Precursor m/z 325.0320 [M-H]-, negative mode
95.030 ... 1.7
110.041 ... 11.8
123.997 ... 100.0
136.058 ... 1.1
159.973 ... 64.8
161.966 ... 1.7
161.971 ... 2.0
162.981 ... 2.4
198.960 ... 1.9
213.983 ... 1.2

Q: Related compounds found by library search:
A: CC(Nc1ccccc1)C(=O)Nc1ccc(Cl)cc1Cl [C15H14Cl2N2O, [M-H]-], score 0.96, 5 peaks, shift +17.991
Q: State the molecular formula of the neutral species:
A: C15H13Cl2FN2O
Q: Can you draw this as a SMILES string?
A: CC(Nc1ccc(F)cc1)C(=O)Nc1ccc(Cl)cc1Cl
Q: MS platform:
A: Bruker timsTOF Pro 2
Q: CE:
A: 60 eV
Q: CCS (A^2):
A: 172.6
